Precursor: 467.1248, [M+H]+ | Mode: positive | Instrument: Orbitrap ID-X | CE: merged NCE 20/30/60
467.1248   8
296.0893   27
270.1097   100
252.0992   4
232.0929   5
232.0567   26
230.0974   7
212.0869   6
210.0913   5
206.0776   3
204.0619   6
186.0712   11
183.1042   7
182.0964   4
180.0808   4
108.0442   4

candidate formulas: C22H21F3N2O4S (+0.2 ppm), C27H18F4O3 (-3.6 ppm), C18H20F5N4O3P (-3.9 ppm); 192 CHNOPSFCl formulas within 5 ppm
formula: C22H21F3N2O4S
precursor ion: C22H22F3N2O4S+
rdbe: 12
class: Benzene and substituted derivatives / Anilides
smiles: Cc1c(C(=O)Nc2ccc(S(C)(=O)=O)cc2)cn(CCO)c1-c1ccccc1C(F)(F)F
name: Esaxerenone
